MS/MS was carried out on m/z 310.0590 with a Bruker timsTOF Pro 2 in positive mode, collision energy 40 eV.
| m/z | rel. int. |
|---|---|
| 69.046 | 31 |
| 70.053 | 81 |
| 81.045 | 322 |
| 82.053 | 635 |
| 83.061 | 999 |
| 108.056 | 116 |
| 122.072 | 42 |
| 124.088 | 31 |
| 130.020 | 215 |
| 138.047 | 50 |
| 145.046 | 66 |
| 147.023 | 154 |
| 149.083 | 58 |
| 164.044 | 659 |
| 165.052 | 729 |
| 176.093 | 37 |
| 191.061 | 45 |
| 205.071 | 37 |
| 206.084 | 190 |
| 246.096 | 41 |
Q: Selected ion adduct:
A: [M+H]+
Q: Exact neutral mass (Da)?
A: 309.0507
Q: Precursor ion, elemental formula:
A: C9H11F3N5O2S+
Q: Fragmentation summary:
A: 164.044 C5H5F3N3+, 83.061 C4H7N2+, 82.053 C4H6N2+
Q: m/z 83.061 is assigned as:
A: C4H7N2+
Q: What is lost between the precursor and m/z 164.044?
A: C4H6N2O2S
Q: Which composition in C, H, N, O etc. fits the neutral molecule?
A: C9H10F3N5O2S
Q: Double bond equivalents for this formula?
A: 6
Q: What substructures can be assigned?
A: aniline nitrogen, sulfonamide, imidazole, pyrazole, trifluoromethyl
Q: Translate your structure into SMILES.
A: Cn1cnc(S(=O)(=O)Nc2cn(C)nc2C(F)(F)F)c1
